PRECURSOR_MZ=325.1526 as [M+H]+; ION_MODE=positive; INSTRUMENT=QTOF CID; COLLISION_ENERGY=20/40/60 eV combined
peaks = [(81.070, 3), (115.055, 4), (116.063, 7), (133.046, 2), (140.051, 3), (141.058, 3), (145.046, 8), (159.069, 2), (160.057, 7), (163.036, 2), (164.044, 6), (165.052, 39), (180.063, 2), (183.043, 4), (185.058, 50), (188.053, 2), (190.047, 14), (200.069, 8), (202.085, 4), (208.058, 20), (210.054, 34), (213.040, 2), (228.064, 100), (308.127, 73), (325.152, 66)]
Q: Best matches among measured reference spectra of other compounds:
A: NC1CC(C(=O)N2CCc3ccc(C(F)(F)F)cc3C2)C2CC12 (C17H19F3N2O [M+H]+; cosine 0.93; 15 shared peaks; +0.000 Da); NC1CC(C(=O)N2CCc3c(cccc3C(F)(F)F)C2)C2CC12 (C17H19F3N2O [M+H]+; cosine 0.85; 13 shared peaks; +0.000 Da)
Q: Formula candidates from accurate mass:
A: C17H19F3N2O (+1.2 ppm), C9H18F2N8O3 (-5.2 ppm), C19H20N2O3 (-6.4 ppm); 42 CHNOPSFCl formulas within 10 ppm
Q: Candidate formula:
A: C17H19F3N2O
Q: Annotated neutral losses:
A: H3N (ammonia) to 308.127
Q: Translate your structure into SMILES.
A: NC1CC(C(=O)N2CCc3cc(C(F)(F)F)ccc3C2)C2CC12
